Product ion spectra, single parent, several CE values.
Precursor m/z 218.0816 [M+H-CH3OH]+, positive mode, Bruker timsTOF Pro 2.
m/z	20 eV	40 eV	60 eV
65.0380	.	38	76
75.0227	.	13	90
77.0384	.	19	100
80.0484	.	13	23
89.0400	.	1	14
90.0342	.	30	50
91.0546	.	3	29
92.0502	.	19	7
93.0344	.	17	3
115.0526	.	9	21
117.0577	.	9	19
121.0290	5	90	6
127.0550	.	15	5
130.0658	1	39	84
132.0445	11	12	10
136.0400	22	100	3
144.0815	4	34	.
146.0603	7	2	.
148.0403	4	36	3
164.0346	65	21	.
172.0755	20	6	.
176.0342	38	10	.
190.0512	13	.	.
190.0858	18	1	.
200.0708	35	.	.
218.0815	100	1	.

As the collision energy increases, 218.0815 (C12H12NO3+) gives way to 77.0384 (C6H5+) as the dominant ion.
Assign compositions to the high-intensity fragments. 200.0708 C12H10NO2+; 190.0858 C11H12NO2+; 190.0512 C10H8NO3+; 176.0342 C9H6NO3+; 172.0755 C11H10NO+; 164.0346 C8H6NO3+; 148.0403 C8H6NO2+; 144.0815 C10H10N+
Formula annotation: C13H15NO4
Elucidated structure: COC(C(=O)Nc1cccc(C(=O)O)c1)C1CC1
